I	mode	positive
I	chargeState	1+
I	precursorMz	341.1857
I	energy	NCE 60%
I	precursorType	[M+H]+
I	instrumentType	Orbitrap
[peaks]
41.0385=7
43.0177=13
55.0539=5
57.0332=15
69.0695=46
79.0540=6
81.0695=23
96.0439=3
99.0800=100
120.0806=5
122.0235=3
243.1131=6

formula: C20H24N2O3
groups: amide, benzene ring, pyridine
smiles: CCN(C(=O)c1ccnc(OCC2CCOCC2)c1)c1ccccc1
